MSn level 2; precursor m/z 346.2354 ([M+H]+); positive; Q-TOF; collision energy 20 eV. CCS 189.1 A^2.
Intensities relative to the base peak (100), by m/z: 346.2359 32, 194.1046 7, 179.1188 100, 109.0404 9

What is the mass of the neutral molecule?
345.2277
PRECURSOR_FORMULA:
C17H28N7O+
Give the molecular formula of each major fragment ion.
194.1046 C8H12N5O+; 179.1188 C10H15N2O+; 109.0404 C5H5N2O+
Assignment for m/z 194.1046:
C8H12N5O+
Which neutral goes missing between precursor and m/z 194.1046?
C9H16N2
Q: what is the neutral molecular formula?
C17H27N7O
Compute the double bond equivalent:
8
Identify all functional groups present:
amide; aniline nitrogen; piperidine; pyrazole
Q: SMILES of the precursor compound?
CCC(CC)n1ncc(C(=O)N2CCC(c3nnc(N)[nH]3)CC2)c1C
